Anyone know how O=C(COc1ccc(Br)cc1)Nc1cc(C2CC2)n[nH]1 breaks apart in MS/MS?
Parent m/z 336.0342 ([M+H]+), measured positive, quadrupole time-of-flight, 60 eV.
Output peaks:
MZ	RA	annotation
80.0503	100
96.0565	75	C4H6N3+
122.0718	66	C6H8N3+
123.0794	66
154.9498	53	C6H4Br+
108.0566	16	C5H6N3+
95.0612	15	C5H7N2+
105.0454	13	C6H5N2+
107.0612	11	C6H7N2+
78.0473	11	C6H6+
94.0660	10
182.9554	10
77.0395	9	C6H5+
136.0877	9	C7H10N3+
81.0454	7	C4H5N2+
106.0527	6	C6H6N2+
